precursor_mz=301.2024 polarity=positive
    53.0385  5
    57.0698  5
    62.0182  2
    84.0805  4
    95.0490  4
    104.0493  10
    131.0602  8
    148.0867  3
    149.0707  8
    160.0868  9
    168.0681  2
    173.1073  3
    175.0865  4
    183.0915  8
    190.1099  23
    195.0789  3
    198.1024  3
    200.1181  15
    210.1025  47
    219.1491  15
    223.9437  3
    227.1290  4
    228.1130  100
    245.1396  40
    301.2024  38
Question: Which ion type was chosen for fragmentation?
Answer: [M+H]+
Question: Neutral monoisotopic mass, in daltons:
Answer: 300.1950
Question: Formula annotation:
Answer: C17H24N4O
Question: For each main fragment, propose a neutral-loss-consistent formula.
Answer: 245.1396 C13H17N4O+, 228.1130 C13H14N3O+, 210.1025 C13H12N3+
Question: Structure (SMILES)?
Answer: Cc1cc(C)c(C#N)c(N2CCC(C(=O)NC(C)(C)C)C2)n1
Question: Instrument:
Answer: Orbitrap ID-X, MSn scans merged into one pseudo-MS2
Question: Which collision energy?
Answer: NCE 20/30/40/60 merged
